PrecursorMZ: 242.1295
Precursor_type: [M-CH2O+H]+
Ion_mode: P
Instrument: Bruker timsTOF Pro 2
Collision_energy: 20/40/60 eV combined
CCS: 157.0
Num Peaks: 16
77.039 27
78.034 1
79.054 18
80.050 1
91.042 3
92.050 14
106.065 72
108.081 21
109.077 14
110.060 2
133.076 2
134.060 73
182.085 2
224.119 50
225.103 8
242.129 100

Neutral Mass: 271.1321
Formula: C15H17N3O2
Diagnostic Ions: 77.039 = phenyl
Groups: amide; methoxy; secondary amine; benzene ring; pyridine
Smiles: COc1ncccc1CNC(C(N)=O)c1ccccc1
